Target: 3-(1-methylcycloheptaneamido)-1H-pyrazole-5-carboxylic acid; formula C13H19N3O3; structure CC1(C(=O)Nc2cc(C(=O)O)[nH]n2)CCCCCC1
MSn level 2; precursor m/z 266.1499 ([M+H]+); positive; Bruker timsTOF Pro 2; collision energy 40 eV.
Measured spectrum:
mass = [111.1173, 69.0705, 110.0354, 248.1397, 120.0199, 82.0403]
relInt = [100, 79, 32, 26, 11, 3]
assignment = ["C8H15+", "C5H9+", "C4H4N3O+", "C13H18N3O2+", "C5H2N3O+", "C3H4N3+"]
